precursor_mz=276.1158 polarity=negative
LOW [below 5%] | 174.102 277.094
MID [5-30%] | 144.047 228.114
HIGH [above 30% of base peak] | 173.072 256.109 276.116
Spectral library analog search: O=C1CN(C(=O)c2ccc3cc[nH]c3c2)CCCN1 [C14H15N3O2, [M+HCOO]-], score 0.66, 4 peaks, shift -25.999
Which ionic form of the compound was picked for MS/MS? [M-H]-
MolecularFormula: C14H16FN3O2
MS2 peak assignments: 256.109 C14H14N3O2-; 228.114 C13H14N3O-; 173.072 C10H9N2O-
Give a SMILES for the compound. O=C1CCC(C(=O)Nc2ccc3c(c2F)CCNC3)N1
Which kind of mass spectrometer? Bruker timsTOF Pro 2
Energy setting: 20 eV
Collision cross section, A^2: 180.9
